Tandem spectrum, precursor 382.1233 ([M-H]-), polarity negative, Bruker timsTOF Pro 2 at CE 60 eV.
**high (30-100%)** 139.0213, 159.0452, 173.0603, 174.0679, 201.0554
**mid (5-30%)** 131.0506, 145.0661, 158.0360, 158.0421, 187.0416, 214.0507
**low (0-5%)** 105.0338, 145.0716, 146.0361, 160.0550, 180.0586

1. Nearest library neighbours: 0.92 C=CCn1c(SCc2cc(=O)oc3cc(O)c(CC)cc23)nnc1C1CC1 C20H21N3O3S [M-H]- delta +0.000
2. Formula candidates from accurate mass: C20H21N3O3S (+0.6 ppm), C15H24F2NO6P (-0.9 ppm), C19H23ClFNO4 (+1.6 ppm), C14H23F2N3O5S (-5.4 ppm); 114 CHNOPSFCl formulas within 10 ppm
3. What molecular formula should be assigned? C20H21N3O3S
4. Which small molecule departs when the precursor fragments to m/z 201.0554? C8H11N3S
5. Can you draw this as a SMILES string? CCc1cc2c(CSc3nnc(C4CC4)n3C3CC3)cc(=O)oc2cc1O
6. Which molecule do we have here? 4-{[(4,5-dicyclopropyl-4H-1,2,4-triazol-3-yl)sulfanyl]methyl}-6-ethyl-7-hydroxy-2H-chromen-2-one
